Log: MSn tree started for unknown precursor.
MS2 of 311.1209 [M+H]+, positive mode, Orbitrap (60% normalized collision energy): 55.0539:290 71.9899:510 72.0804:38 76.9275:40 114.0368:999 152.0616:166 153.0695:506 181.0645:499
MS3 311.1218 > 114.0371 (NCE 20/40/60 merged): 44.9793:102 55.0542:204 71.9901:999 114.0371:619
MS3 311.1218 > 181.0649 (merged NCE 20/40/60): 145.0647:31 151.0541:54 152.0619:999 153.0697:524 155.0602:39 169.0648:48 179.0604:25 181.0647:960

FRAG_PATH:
C18H19N2OS+ -(C13H11NO)-> C5H8NS+
C18H19N2OS+ -(C5H10N2S)-> C13H9O+
Deduce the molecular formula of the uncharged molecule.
C18H18N2OS
Enter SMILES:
O=C(NC(=S)N1CCCC1)c1ccc(-c2ccccc2)cc1
